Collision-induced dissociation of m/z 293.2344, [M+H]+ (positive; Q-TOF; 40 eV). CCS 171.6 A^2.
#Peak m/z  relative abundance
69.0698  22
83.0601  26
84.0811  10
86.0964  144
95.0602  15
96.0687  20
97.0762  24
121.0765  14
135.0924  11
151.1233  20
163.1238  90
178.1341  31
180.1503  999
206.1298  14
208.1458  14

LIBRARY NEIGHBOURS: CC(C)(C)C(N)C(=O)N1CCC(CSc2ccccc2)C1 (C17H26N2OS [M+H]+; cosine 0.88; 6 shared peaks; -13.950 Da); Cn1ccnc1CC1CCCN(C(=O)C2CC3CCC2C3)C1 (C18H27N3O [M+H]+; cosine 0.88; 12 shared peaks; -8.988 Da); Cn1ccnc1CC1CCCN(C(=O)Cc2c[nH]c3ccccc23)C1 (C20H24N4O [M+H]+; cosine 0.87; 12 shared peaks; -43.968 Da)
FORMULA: C16H28N4O
PRECURSOR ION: C16H29N4O+
FRAGMENTS: 180.1503 C10H18N3+; 178.1341 C10H16N3+; 163.1238 C10H15N2+; 86.0964 C5H12N+
DIAGNOSTIC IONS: 86.0964 = leucine/isoleucine immonium
RDBE: 5
SMILES: Cn1ccnc1CC1CCCN(C(=O)C(N)C(C)CC)C1
